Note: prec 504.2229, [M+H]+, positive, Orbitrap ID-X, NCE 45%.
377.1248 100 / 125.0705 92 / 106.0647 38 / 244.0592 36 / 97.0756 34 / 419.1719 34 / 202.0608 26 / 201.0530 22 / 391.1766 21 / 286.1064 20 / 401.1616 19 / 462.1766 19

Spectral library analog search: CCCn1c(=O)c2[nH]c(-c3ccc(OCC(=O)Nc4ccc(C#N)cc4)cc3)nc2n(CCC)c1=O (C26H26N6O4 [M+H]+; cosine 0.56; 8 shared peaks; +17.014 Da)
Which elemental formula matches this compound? C27H29N5O5
Which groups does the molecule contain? amide; ketone; benzene ring; imidazole; pyrimidine
2D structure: O=c1n(CCC)c(=O)c2[nH]c(-c3ccc(OCC(=O)Nc4ccc(C(C)=O)cc4)cc3)nc2n1CCC
